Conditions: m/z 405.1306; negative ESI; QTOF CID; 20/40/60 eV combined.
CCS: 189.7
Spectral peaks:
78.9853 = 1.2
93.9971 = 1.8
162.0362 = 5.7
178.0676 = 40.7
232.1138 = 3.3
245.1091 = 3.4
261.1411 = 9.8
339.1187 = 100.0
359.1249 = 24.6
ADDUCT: [M+HCOO]-
NEUTRAL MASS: 360.1319
PRECURSOR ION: C17H23F2N2O5S-
NEUTRAL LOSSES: CH2O2 (formic acid from the adduct) to 359.1249
FORMULA: C16H22F2N2O3S
SMILES: CC(CC(=O)NC1CCCN(S(C)(=O)=O)C1)c1ccc(F)cc1F
